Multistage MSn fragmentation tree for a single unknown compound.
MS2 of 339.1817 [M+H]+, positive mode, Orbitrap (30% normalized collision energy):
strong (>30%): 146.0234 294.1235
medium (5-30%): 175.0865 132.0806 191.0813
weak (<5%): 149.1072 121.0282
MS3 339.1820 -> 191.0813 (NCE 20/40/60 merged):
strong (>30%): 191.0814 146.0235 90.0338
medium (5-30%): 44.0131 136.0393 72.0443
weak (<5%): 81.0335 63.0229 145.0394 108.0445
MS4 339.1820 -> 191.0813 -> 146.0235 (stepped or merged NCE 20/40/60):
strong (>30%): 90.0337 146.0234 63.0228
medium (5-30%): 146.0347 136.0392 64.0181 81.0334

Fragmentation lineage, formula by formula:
C19H23N4O2+ -(C9H12N2)-> C10H11N2O2+ -(C2H7N)-> C8H4NO2+
Q: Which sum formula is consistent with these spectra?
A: C19H22N4O2
Q: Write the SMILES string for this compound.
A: O=C(NCC)c1ccc(NC(=O)N2CCCC2c2cccnc2)cc1
